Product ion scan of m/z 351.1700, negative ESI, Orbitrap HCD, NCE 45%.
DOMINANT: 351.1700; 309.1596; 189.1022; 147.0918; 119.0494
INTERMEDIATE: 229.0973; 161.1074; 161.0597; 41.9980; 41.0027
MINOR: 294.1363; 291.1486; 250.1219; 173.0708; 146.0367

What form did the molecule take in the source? [M-H]-. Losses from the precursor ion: C2H2O (ketene) to 309.1596. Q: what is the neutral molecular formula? C21H24N2O3. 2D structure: COc1ccc(CCC(=O)Nc2ccc3c(c2)N(C(C)=O)CCC3)cc1.
